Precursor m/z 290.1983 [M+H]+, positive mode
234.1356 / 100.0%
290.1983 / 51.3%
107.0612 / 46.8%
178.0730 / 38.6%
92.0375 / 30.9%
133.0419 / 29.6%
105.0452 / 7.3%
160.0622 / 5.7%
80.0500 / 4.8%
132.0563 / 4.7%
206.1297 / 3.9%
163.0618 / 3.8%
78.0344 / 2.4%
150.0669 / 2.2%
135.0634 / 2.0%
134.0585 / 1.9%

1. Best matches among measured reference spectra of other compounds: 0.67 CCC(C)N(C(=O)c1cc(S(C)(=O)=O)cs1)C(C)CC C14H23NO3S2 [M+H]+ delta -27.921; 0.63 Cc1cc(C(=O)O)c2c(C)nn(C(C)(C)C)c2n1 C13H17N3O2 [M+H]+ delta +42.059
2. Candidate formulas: C15H23N5O (+2.6 ppm), C13H28N3O2P (-3.1 ppm), C12H27N5OS (-9.0 ppm); 8 CHNOPSFCl formulas within 10 ppm
3. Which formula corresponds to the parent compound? C15H23N5O
4. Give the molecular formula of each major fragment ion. 234.1356 C11H16N5O+, 178.0730 C7H8N5O+, 163.0618 C7H7N4O+, 160.0622 C7H6N5+, 80.0500 C5H6N+
5. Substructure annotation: amide; pyridine
6. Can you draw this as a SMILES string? CCC(C)N(C(=O)c1cnc2c(c1)nnn2C)C(C)CC
7. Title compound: N,N-bis(butan-2-yl)-3-methyl-3H-[1,2,3]triazolo[4,5-b]pyridine-6-carboxamide
8. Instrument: Bruker timsTOF Pro 2
9. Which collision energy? stepped 20/40/60 eV
10. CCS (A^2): 171.2
